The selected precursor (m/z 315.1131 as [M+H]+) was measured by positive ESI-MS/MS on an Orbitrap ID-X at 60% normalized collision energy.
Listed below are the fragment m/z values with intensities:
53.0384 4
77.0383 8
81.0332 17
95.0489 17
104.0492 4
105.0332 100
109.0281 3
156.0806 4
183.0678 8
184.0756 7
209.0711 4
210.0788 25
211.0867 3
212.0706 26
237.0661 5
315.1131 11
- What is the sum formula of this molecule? C20H14N2O2
- Candidate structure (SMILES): O=C(Nc1ccc2nc(-c3ccccc3)oc2c1)c1ccccc1
